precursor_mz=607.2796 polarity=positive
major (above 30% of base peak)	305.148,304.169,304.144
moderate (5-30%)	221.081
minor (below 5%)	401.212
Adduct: [2M+H]+
Formula: C19H17N3O
Fragments: 304.144 C19H18N3O+
Instrument: Bruker timsTOF Pro 2
Collision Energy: 20 eV
Ccs: 233.2
